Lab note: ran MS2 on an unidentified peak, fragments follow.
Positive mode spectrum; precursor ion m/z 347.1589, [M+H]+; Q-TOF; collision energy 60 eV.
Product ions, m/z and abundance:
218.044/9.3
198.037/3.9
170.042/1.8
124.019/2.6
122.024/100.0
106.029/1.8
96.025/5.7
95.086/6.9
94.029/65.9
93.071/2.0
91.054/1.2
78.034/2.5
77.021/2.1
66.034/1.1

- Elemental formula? C16H21F3N2O3
- Title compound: N-{[1-(hydroxymethyl)cyclopentyl]methyl}-2-[(1,1,1-trifluoropropan-2-yl)oxy]pyridine-3-carboxamide
- Any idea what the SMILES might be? CC(Oc1ncccc1C(=O)NCC1(CO)CCCC1)C(F)(F)F
